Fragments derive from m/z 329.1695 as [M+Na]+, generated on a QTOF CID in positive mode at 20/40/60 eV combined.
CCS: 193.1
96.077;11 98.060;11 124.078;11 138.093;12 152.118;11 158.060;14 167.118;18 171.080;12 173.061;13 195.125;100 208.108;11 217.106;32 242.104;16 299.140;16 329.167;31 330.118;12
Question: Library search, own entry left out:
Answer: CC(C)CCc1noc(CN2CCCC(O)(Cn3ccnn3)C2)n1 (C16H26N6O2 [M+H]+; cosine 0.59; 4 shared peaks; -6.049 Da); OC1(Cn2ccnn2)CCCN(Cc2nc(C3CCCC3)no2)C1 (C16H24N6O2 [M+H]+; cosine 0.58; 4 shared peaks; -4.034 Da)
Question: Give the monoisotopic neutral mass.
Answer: 306.1804
Question: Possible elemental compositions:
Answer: C14H22N6O2 (-0.5 ppm), C14H30N2OS2 (+1.1 ppm), C13H26N2O6 (+3.9 ppm); 19 CHNOPSFCl formulas within 10 ppm
Question: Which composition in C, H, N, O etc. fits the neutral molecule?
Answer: C14H22N6O2
Question: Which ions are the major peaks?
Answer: 299.140 C13H18N5NaO2+; 195.125 C9H15N4O+; 124.078 C7H10NO+; 98.060 C5H8NO+
Question: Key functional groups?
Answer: alcohol, tertiary amine, piperidine
Question: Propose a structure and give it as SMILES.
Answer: CCCc1nc(CN2CCCC(O)(Cn3ccnn3)C2)no1
Question: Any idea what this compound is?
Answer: 1-[(5-propyl-1,2,4-oxadiazol-3-yl)methyl]-3-[(1H-1,2,3-triazol-1-yl)methyl]piperidin-3-ol
